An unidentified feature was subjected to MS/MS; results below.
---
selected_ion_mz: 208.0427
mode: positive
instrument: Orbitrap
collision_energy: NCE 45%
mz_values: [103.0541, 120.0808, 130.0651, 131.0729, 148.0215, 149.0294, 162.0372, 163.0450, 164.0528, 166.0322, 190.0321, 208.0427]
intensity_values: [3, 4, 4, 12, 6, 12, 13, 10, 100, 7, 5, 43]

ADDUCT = [M+H]+
NEUTRAL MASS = 207.0354
PRECURSOR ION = C10H10NO2S+
FRAGMENTS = 166.0322 C8H8NOS+, 164.0528 C9H10NS+, 163.0450 C9H9NS+, 162.0372 C9H8NS+, 149.0294 C8H7NS+
NEUTRAL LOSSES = CO2 (carbon dioxide) to 164.0528, CH2O2 (formic acid (or H2O + CO)) to 162.0372
FORMULA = C10H9NO2S
RDBE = 7
GROUPS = carboxylic acid; pyridine; thiophene
SMILES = Cc1ccc2c(C)c(C(=O)O)sc2n1
